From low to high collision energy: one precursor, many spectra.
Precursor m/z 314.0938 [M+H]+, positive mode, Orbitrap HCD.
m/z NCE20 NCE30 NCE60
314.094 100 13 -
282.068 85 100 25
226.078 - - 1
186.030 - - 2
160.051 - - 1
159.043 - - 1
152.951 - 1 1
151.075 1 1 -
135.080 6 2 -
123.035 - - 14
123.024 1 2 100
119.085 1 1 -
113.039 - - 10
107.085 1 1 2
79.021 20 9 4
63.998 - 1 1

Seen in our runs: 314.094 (C16H13FN3O3+) tops the low-energy scan, 123.024 (C7H4FO+) tops the high-energy scan.
fragments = 282.068 C15H9FN3O2+; 123.024 C7H4FO+
formula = C16H12FN3O3
smiles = c1(C(=O)c2ccc3nc(NC(=O)OC)[nH]c3c2)ccc(F)cc1
name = Flubendazole
